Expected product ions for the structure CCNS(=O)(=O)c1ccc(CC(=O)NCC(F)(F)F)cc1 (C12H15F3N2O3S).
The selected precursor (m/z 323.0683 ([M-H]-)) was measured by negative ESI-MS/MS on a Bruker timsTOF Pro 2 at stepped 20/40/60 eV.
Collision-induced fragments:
63.9625 (3), 64.9707 (2), 68.9956 (3), 90.0474 (14), 106.0426 (3), 107.0047 (17), 132.0201 (4), 154.0096 (38), 198.0593 (100), 224.0400 (5), 235.0541 (8), 283.0561 (8), 303.0625 (17), 323.0691 (30).
Collision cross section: 171.7
